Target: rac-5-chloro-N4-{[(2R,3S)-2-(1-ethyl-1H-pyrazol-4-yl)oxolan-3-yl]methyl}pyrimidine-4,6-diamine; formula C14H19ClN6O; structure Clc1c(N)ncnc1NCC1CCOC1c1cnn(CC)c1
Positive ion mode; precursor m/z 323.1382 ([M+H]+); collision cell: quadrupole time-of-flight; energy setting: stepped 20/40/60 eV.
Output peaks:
peaks <- data.frame(mz = c(81.0452, 94.0655, 100.9905, 106.0655, 107.0630, 109.0766, 119.0617, 121.0766, 133.0764, 137.1077, 145.0278, 148.0998, 149.1075, 151.0870, 151.1234, 157.0277, 161.1076, 167.1182, 179.1181, 323.1385),
  intensity = c(5, 7, 6, 4, 4, 9, 4, 8, 6, 6, 3, 3, 10, 5, 3, 100, 5, 76, 85, 16))
